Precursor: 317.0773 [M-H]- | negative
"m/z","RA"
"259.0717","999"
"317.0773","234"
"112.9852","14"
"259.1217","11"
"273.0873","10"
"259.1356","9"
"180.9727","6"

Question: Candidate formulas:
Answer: C15H14N2O6 (-1.9 ppm), C7H17F2N6O2PS (+2.0 ppm), C10H14F4N2O5 (+2.2 ppm), C15H20ClFO2S (-3.4 ppm), C13H19ClF4S (+4.3 ppm); 35 CHNOPSFCl formulas within 5 ppm
Question: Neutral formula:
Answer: C15H14N2O6
Question: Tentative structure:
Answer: O=C1CCC(N2Cc3c(OCC(=O)O)cccc3C2=O)C(=O)N1
Question: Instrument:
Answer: Orbitrap ID-X
Question: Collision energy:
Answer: NCE 15%
